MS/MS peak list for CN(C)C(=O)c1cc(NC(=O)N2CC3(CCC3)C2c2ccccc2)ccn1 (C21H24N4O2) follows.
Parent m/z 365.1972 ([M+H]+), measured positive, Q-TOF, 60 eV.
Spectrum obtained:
intense (30-100%): 119.025 [C6H3N2O+]. moderate (5-30%): 91.029 [C5H3N2+], 91.055 [C7H7+], 93.045 [C5H5N2+], 128.062 [C10H8+], 129.070 [C10H9+], 147.019 [C7H3N2O2+], 192.078 [C9H10N3O2+]. faint (0-5%): 115.055 [C9H7+], 127.055 [C10H7+], 141.071 [C11H9+], 142.078 [C11H10+].
